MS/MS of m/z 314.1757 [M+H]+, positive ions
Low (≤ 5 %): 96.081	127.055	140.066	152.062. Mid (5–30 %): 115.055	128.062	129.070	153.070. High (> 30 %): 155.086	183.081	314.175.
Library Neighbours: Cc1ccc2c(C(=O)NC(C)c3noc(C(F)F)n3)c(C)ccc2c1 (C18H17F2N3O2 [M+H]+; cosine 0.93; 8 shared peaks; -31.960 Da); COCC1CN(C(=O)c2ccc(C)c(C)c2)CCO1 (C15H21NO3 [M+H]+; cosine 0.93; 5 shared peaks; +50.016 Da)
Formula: C19H23NO3
Precursor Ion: C19H24NO3+
Fragments: 183.081 C13H11O+; 155.086 C12H11+; 153.070 C12H9+
Smiles: C1(O)(CO)CCN(C(=O)c2c(C)ccc3cc(C)ccc23)CC1
Instrument: Bruker timsTOF Pro 2
Collision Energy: stepped 20/40/60 eV
Ccs: 174.8
